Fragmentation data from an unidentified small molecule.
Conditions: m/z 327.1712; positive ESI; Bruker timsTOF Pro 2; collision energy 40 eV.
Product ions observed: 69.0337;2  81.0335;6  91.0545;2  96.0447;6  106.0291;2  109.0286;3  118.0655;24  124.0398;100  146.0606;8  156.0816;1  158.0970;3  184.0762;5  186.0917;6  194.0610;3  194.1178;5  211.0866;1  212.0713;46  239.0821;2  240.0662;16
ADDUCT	[M+H]+
FORMULA	C19H22N2O3
SMILES	CC(C)C(C)NC(=O)c1occc1CN1C(=O)Cc2ccccc21
